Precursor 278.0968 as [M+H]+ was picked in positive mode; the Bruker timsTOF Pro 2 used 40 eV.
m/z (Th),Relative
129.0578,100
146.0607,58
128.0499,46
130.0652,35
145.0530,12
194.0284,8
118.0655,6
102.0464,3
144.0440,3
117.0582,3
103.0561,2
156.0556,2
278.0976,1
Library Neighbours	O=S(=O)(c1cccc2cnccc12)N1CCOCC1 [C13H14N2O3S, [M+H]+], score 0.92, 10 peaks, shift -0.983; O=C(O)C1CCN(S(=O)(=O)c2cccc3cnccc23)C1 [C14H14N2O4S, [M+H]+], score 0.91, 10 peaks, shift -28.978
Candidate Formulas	C10H16FN3O3S (-0.4 ppm), C10H13F6NO (-2.2 ppm), C13H15N3O2S (+3.7 ppm), C8H13F2N7S (-9.4 ppm); 32 CHNOPSFCl formulas within 10 ppm
Formula	C13H15N3O2S
Fragments	194.0284 C9H8NO2S+; 130.0652 C9H8N+; 129.0578 C9H7N+; 128.0499 C9H6N+
Smiles	NC1CCN(S(=O)(=O)c2cccc3cnccc23)C1
